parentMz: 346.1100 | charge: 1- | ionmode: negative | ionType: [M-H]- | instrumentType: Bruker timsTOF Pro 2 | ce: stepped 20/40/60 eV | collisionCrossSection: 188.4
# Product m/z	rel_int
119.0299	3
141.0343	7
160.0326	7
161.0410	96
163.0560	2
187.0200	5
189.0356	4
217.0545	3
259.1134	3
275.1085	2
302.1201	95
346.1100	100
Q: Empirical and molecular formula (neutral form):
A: C18H18FNO5
Q: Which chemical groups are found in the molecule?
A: carboxylic acid; amide; benzene ring; furan; aryl fluoride
Q: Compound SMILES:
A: O=C(NC(C(=O)O)C1CCCOC1)c1ccc(-c2ccc(F)cc2)o1
